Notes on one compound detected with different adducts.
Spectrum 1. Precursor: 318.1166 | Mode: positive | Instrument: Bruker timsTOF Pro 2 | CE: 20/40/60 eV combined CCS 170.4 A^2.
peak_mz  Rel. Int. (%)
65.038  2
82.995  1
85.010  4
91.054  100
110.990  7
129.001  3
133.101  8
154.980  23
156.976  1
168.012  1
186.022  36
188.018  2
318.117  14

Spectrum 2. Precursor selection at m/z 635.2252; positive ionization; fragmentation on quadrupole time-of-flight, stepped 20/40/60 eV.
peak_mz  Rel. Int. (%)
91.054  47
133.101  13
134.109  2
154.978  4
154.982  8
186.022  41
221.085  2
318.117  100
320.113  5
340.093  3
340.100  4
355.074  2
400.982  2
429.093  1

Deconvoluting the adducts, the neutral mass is 317.1093 from 318.1166 as [M+H]+; 317.1090 from 635.2252 as [2M+H]+.
1. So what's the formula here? C17H19NO3S
2. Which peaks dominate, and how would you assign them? from the [M+H]+ precursor, 186.022 C7H8NO3S+, 154.980 C6H3O3S+, 133.101 C10H13+, 110.990 C5H3OS+, 91.054 C7H7+
3. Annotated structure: C(C)C(Cc1ccccc1)N(C)C(=O)c1ccc(C(=O)O)s1
